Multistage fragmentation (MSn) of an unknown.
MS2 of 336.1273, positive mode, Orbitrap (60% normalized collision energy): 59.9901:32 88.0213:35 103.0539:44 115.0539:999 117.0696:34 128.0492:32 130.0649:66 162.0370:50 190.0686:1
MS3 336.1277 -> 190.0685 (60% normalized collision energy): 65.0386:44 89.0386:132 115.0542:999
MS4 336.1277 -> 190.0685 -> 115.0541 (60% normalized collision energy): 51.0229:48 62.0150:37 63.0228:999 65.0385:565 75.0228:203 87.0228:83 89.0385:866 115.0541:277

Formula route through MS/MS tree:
C18H18N5S+ -(C7H6N4)-> C11H12NS+ -(C2H5NS)-> C9H7+
Which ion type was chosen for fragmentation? [M+H]+
Neutral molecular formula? C18H17N5S
Give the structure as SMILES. C(#Cc1ccccc1)CNCCSc1nnnn1-c1ccccc1
